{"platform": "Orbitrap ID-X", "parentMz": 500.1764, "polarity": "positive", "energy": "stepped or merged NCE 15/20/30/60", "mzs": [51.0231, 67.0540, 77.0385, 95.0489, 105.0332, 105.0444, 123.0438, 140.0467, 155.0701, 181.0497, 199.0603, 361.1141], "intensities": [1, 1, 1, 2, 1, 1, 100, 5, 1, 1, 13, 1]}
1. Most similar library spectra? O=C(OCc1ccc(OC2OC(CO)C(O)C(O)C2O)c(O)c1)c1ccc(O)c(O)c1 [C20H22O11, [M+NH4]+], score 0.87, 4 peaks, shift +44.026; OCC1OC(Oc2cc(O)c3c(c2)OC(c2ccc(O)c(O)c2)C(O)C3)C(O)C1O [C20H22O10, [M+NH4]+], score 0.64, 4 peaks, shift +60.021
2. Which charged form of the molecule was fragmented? [M+NH4]+
3. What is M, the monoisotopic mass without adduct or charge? 482.1424
4. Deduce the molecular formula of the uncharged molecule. C22H26O12
5. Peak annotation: 199.0603 C9H11O5+, 140.0467 C7H8O3+, 123.0438 C7H7O2+
6. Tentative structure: COc1cc(C(=O)OCc2ccc(OC3OC(CO)C(O)C(O)C3O)c(O)c2)cc(OC)c1O
